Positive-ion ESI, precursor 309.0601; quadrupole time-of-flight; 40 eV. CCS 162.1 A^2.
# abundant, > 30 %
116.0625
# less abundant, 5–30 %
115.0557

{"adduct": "[M+H]+", "formula": "C14H17BrN2O", "fragments": "116.0625 C9H8+, 115.0557 C9H7+", "smiles": "NC1CCN(C(=O)C2(c3cccc(Br)c3)CC2)C1"}
